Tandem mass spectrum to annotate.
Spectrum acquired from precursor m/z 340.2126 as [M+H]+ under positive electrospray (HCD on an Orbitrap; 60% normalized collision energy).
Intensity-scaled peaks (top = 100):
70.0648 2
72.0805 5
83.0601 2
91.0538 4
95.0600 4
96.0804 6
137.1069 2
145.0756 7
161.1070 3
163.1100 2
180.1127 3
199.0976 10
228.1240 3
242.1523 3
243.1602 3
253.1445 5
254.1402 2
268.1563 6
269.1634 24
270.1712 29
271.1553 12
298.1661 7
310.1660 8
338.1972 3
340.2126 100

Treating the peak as [M+H]+ leaves a neutral of 340.2126 - 1.0073 = 339.2053 Da.
10 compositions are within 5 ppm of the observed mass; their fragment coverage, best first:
C19H25N5O -1.7 ppm, 100%
C16H34FNOS2 -3.7 ppm, 75%
C15H30FNO6 -1.2 ppm, 70%
C19H25N5O explains m/z 145.0756 as C9H9N2+, a fragment for which C16H34FNOS2 has no subformula.
Of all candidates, C19H25N5O explains the product ions best (-1.7 ppm, RDBE 10).
Reading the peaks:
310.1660 C17H20N5O+, loss of C2H6
298.1661 C16H20N5O+, loss of propene (C3H6)
271.1553 C15H19N4O+, loss of C4H7N
270.1712 C15H20N5+, loss of C4H6O
268.1563 C15H18N5+, loss of C4H8O
253.1445 C15H17N4+, loss of C4H9NO
199.0976 C11H11N4+, loss of C8H15NO
145.0756 C9H9N2+, loss of C10H17N3O
72.0805 C4H10N+, loss of C15H16N4O
Interpreted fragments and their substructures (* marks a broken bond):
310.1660 *CC(=O)Nc1ccc(Nc2nc(C)cc(N3CCCC3)n2)cc1
298.1661 *C(=O)Nc1ccc(Nc2nc(C)cc(N3CCCC3)n2)cc1
271.1553 *c1cc(C)nc(Nc2ccc(NC(=O)CCC)cc2)n1
270.1712 *Nc1ccc(Nc2nc(C)cc(N3CCCC3)n2)cc1
Identified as CCCC(=O)Nc1ccc(Nc2nc(C)cc(N3CCCC3)n2)cc1 (molecular formula C19H25N5O).
